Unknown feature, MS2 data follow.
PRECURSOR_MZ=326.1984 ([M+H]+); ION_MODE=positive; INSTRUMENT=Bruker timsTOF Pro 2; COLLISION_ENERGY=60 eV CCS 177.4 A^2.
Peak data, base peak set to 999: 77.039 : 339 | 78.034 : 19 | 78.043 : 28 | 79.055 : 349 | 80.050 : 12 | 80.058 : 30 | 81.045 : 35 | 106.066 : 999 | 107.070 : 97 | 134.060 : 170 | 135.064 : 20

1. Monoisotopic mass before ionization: 325.1903
2. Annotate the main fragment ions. 134.060 C8H8NO+; 106.066 C7H8N+; 81.045 C4H5N2+; 79.055 C6H7+; 77.039 C6H5+
3. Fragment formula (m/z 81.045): C4H5N2+
4. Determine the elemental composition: C18H23N5O
5. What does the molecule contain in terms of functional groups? amide, tertiary amine, pyridine, pyrrolidine, pyrimidine
6. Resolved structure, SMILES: Cc1ccc(C(=O)N2CCC(N(C)Cc3ncccn3)C2)c(C)n1
